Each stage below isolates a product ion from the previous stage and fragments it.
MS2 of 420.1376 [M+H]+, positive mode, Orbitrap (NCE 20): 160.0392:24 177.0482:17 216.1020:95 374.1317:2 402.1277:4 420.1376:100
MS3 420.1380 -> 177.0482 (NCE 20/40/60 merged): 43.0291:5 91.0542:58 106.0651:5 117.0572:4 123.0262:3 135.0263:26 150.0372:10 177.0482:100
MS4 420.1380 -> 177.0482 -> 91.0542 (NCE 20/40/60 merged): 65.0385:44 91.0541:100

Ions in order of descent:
C23H22N3O3S+ -(C14H13NO3)-> C9H9N2S+ -(C2H2N2S)-> C7H7+
1. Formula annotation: C23H21N3O3S
2. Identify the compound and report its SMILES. CC(C)CC(C(=O)Nc1nc(-c2ccccc2)cs1)N1C(=O)c2ccccc2C1=O
